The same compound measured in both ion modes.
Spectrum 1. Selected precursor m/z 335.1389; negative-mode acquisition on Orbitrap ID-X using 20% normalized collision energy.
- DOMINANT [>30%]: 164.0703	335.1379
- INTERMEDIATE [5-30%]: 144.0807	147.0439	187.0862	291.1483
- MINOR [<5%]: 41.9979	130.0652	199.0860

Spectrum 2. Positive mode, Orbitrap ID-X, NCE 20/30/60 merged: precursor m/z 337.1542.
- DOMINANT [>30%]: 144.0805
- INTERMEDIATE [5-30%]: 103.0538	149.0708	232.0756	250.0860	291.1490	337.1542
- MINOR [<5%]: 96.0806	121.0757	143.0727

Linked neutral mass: 336.1462 from 335.1389 as [M-H]-; 336.1469 from 337.1542 as [M+H]+
1. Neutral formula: C20H20N2O3
2. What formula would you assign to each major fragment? from the [M-H]- precursor, 291.1483 C19H19N2O-; 187.0862 C11H11N2O-; 164.0703 C9H10NO2-; 147.0439 C9H7O2-; 144.0807 C10H10N-
3. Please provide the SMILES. Cc1cc2ccccc2n1CC(=O)NC(Cc1ccccc1)C(=O)O
4. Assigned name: EiM08-12773
